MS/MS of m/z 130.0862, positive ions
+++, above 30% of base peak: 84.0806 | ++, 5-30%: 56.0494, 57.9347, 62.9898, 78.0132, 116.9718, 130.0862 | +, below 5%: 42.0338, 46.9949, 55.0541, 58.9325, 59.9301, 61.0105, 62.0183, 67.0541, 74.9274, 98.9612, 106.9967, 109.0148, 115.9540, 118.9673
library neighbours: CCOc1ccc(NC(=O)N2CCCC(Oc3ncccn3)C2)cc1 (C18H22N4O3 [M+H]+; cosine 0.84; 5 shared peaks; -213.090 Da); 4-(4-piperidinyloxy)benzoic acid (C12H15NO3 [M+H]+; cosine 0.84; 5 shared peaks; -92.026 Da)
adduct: [M+H]+
candidate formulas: C6H11NO2 (-0.4 ppm)
formula: C6H11NO2
fragments: 84.0806 C5H10N+, 56.0494 C3H6N+, 55.0541 C4H7+
rdbe: 2
smiles: O=C(O)C1CCCCN1
name: L-pipecolate
reported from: Phaseolus vulgaris, Lunaria annua, Homo sapiens and 2 more
instrument: Orbitrap ID-X
collision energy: NCE 20/30/60 merged
